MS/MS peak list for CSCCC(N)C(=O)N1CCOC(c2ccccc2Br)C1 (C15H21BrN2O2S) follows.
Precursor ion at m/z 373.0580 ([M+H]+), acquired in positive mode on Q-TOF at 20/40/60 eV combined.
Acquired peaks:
104.0535 : 50% (C4H10NS+),
118.0661 : 8%,
130.0658 : 9% (C9H8N+),
144.0813 : 4% (C10H10N+),
145.0896 : 3% (C10H11N+),
163.0989 : 3% (C10H13NO+),
196.9835 : 4% (C8H8BrN+),
197.9920 : 7% (C8H9BrN+),
224.0072 : 8% (C10H11BrN+),
242.0181 : 100% (C10H13BrNO+),
270.0115 : 3% (C11H13BrNO2+),
325.0552 : 22% (C14H18BrN2O2+),
373.0583 : 27% (C15H22BrN2O2S+)
Collision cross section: 179.2
